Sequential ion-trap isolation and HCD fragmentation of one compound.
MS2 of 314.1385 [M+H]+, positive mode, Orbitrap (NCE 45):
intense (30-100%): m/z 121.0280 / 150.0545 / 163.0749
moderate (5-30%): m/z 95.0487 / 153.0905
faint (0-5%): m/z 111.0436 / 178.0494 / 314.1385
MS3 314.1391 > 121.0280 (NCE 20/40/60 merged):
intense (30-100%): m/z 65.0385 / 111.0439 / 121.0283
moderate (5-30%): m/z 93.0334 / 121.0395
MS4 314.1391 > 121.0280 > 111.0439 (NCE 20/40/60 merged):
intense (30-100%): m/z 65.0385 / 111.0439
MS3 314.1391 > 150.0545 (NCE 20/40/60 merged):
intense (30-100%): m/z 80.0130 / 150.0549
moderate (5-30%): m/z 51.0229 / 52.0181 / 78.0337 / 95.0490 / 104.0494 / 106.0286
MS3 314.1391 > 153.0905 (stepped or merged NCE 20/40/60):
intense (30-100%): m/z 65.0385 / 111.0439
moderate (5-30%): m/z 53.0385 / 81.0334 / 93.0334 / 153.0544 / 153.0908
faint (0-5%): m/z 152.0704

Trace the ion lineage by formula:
C18H20NO4+ -(C11H15NO2)-> C7H5O2+
C18H20NO4+ -(C10H12O2)-> C8H8NO2+
1. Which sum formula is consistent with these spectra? C18H19NO4
2. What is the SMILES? CCCOc1cccc(C(=O)Nc2ccc3c(c2)OCCO3)c1
